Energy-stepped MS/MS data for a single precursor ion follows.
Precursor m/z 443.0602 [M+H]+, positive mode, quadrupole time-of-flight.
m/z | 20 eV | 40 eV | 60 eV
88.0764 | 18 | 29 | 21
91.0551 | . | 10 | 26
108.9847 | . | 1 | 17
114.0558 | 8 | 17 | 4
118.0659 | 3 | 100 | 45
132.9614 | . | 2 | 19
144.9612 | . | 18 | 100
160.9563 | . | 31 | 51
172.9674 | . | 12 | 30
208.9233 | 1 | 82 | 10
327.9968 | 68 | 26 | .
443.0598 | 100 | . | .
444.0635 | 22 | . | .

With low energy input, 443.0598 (C19H21Cl2N2O4S+) is the prominent product ion; with high energy input, 144.9612 (C6H3Cl2+) is.
Annotate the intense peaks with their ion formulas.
327.9968 C14H12Cl2NO2S+; 208.9233 C6H3Cl2O2S+; 144.9612 C6H3Cl2+; 118.0659 C8H8N+; 114.0558 C5H8NO2+; 108.9847 C6H2Cl+; 91.0551 C7H7+; 88.0764 C4H10NO+
Formula:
C19H20Cl2N2O4S
Structure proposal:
O=C(C(Cc1ccccc1)NS(=O)(=O)c1c(Cl)cccc1Cl)N1CCOCC1
